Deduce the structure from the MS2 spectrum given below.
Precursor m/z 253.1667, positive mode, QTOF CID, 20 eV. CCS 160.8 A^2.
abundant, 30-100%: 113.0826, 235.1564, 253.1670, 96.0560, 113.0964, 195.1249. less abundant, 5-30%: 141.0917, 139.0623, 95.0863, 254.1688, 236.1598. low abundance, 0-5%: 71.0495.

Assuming [M+H]+, subtracting the adduct gives 253.1667 - 1.0073 = 252.1594 Da for the neutral.
The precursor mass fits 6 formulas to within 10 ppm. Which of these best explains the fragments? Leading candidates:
C9H21FN4O3 -1.4 ppm, 45%
C12H20N4O2 +3.2 ppm, 96%
C10H25N2O3P -3.4 ppm, 89%
The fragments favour C12H20N4O2 (+3.2 ppm; RDBE 5).
Working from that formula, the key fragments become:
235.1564 C12H19N4O+, loss of water (H2O)
195.1249 C9H15N4O+, loss of C3H6O
141.0917 C8H13O2+, loss of C4H8N4
139.0623 C5H7N4O+, loss of C7H14O
113.0964 C7H13O+, loss of C5H8N4O
113.0826 C4H9N4+, loss of C8H12O2
96.0560 C4H6N3+, loss of C8H15NO2
Compound: CCC1OCCCC1C(=O)NCc1ncn(C)n1; Formula: C12H20N4O2
